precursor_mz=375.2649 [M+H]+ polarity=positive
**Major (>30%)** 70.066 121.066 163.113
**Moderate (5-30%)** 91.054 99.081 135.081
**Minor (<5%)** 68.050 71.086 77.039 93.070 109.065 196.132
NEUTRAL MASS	374.2569
FORMULA	C22H34N2O3
FRAGMENTS	163.113 C11H15O+, 121.066 C8H9O+, 70.066 C4H8N+
RDBE	7
GROUPS	amide; methoxy; benzene ring; pyrrolidine
SMILES	CC(C)(C)CC(=O)N1CCCC1C(=O)NCC(C)(C)c1ccc(OC)cc1
INSTRUMENT	Bruker timsTOF Pro 2
COLLISION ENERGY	60 eV
CCS	193.4
